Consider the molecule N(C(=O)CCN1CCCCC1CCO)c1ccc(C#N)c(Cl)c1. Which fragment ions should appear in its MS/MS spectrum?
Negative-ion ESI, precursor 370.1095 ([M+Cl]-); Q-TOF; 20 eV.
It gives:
mz=334.1356; abundance=100 / mz=151.0096; abundance=6 / mz=151.0055; abundance=18
CCS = 187.7
